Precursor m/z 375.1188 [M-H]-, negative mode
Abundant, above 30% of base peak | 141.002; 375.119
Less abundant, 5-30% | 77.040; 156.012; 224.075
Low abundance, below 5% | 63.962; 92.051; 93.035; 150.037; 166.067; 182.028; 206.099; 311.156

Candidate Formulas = C19H21FN2O3S (+1.0 ppm), C30H16 (+2.3 ppm), C24H21ClO2 (+8.2 ppm); 130 CHNOPSFCl formulas within 10 ppm
Formula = C19H21FN2O3S
Fragments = 224.075 C11H14NO2S-, 206.099 C12H13FNO-, 182.028 C8H8NO2S-, 156.012 C6H6NO2S-, 141.002 C6H5O2S-, 77.040 C6H5-
Smiles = O=C(NCc1cccc(F)c1)C1CCCN(S(=O)(=O)c2ccccc2)C1
Instrument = Bruker timsTOF Pro 2
Collision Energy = 20/40/60 eV combined
Ccs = 186.8
